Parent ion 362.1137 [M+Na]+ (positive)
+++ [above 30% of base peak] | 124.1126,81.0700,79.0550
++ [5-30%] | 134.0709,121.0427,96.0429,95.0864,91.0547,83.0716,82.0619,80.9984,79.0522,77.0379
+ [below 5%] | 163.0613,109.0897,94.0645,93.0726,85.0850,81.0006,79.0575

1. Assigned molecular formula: C15H21N3O4S
2. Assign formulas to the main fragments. 124.1126 C8H14N+, 95.0864 C7H11+, 82.0619 C3H9NNa+, 81.0700 C6H9+, 79.0550 C6H7+
3. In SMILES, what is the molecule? CN(Cc1nc(-c2ccoc2)no1)C1CCCCC1S(C)(=O)=O
4. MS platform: Bruker timsTOF Pro 2
5. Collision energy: 60 eV
6. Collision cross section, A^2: 180.3
